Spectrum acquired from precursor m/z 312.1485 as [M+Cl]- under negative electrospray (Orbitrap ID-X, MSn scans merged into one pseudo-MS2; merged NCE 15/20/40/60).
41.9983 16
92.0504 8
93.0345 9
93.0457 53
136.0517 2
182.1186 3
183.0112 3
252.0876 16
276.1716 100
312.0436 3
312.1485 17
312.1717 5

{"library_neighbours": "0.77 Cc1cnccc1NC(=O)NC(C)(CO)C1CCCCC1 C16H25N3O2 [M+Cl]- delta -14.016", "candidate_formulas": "C15H23N3O2 (+0.3 ppm), C8H23N9S (-2.2 ppm), C10H24ClN7 (+3.3 ppm), C12H24FN3O3 (-3.9 ppm)", "formula": "C15H23N3O2", "fragments": "276.1716 C15H22N3O2-, 182.1186 C10H16NO2-, 93.0457 C5H5N2-, 41.9983 CNO-", "smiles": "Cc1nnccc1C(=O)NC1(CO)CCCCCCC1"}
